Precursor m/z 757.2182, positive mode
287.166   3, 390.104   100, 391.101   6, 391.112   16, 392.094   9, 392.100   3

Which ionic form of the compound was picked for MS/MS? [2M+Na]+. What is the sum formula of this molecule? C15H21N5O2S2. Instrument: Bruker timsTOF Pro 2. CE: 40 eV. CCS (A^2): 260.6.
